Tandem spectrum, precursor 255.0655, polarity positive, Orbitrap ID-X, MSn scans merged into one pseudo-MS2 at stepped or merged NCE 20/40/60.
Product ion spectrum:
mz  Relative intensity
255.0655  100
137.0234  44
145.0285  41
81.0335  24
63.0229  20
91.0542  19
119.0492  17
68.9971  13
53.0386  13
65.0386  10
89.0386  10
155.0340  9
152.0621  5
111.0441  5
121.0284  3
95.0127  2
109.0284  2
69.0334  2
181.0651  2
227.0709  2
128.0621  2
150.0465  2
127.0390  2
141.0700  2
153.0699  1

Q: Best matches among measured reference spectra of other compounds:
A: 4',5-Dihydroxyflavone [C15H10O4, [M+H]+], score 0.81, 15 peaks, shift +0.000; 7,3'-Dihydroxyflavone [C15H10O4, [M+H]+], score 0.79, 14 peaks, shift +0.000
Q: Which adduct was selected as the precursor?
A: [M+H]+
Q: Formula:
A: C15H10O4
Q: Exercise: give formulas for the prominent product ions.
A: 145.0285 C9H5O2+, 119.0492 C8H7O+, 65.0386 C5H5+, 63.0229 C5H3+
Q: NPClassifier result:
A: Shikimates and Phenylpropanoids > Flavonoids > Flavones
Q: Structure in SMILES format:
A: c1cc2c(=O)cc(-c3ccc(O)cc3)oc2cc1O
Q: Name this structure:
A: 7,4'-Dihydroxyflavone
Q: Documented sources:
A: Glycyrrhiza inflata, Vicia faba, Glycyrrhiza yunnanensis, Glycyrrhiza pallidiflora, among others
